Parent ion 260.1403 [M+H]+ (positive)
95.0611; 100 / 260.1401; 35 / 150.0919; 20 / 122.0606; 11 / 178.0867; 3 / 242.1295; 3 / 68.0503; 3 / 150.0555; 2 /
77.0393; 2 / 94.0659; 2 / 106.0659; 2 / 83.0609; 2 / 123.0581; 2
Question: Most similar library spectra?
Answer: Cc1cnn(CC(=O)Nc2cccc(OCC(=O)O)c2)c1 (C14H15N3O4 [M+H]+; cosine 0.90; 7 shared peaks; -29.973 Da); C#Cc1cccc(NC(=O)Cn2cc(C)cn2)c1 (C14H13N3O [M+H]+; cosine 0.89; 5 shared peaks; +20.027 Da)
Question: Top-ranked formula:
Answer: C14H17N3O2
Question: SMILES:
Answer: CCOc1cccc(NC(=O)Cn2cc(C)cn2)c1
Question: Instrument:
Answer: Bruker timsTOF Pro 2
Question: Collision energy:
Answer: 20/40/60 eV combined
